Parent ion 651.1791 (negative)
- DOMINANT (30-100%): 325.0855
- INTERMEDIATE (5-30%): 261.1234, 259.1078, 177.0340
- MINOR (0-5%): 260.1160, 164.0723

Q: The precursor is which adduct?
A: [2M-H]-
Q: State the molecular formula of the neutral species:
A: C14H18N2O5S
Q: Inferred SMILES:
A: O=C(O)CC(NC(=O)CN1CCCS1(=O)=O)c1ccccc1
Q: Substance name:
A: 3-[2-(1,1-dioxo-1lambda6,2-thiazolidin-2-yl)acetamido]-3-phenylpropanoic acid
Q: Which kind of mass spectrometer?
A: Bruker timsTOF Pro 2
Q: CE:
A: 40 eV
Q: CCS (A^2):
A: 248.3
